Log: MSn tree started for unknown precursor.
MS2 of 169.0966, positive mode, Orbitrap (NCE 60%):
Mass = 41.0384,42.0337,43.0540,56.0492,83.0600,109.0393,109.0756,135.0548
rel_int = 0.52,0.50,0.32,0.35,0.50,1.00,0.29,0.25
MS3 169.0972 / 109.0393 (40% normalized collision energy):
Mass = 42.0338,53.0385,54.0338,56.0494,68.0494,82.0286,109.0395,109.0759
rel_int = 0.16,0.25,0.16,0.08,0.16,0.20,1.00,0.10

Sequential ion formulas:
C8H13N2O2+, minus C3H8O gives C5H5N2O+
1. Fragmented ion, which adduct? [M+H]+
2. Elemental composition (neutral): C8H12N2O2
3. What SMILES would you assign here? CC(C)c1nn(C)cc1C(=O)O
